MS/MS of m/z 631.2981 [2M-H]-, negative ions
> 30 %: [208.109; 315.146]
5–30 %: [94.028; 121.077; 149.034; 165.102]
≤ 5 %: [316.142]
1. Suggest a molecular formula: C16H20N4O3
2. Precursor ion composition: C32H39N8O6-
3. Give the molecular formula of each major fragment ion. 315.146 C16H19N4O3-; 208.109 C10H14N3O2-; 165.102 C9H13N2O-; 121.077 C7H9N2-; 94.028 C5H4NO-
4. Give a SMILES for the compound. N(Cc1ccc(O)nc1)C(=O)c1c2c(nn1C)C(C)OC(C)C2
5. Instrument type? Bruker timsTOF Pro 2
6. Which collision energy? 60 eV
7. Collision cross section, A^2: 253.5
